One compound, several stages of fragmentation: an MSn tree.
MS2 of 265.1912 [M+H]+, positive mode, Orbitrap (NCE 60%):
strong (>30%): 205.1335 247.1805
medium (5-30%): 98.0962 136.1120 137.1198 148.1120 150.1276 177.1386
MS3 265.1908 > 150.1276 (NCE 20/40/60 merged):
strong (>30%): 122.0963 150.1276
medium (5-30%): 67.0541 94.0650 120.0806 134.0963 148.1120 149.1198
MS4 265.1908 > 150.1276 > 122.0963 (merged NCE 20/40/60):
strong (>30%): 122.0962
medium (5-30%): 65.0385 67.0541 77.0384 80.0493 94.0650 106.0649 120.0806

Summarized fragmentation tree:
C15H25N2O2+ -(C5H9NO2)-> C10H16N+ -(C2H4)-> C8H12N+
{"formula": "C15H24N2O2", "class": "Alkaloids and derivatives > Lupin alkaloids > Matrine alkaloids", "np_class": "Alkaloids / Lysine alkaloids", "smiles": "O=C1CCCC2C3CCC[N+]4([O-])CCCC(CN12)C34", "name": "Oxysophoridine", "main_genus": "Sophora"}
